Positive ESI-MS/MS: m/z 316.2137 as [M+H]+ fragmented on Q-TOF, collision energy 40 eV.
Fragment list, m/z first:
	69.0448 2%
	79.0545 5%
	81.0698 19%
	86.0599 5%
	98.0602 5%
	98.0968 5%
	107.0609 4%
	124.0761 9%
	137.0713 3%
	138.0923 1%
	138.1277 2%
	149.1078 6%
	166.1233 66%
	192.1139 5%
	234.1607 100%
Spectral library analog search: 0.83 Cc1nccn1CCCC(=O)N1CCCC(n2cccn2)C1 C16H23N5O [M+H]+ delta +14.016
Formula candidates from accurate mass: C17H25N5O (+1.6 ppm), C17H33NS2 (+3.1 ppm), C15H30N3O2P (-3.6 ppm), C16H30ClN3O (-4.2 ppm), C16H29NO5 (+5.9 ppm); 10 CHNOPSFCl formulas within 10 ppm
What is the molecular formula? C17H25N5O
Which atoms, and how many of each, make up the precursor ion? C17H26N5O+
Key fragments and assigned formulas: 234.1607 C13H20N3O+; 192.1139 C10H14N3O+; 166.1233 C10H16NO+; 149.1078 C9H13N2+; 124.0761 C7H10NO+; 98.0602 C5H8NO+; 81.0698 C6H9+; 79.0545 C6H7+
Identify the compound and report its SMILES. c1ccnn1CC1CCCCN1C(=O)CCCn1ccnc1C
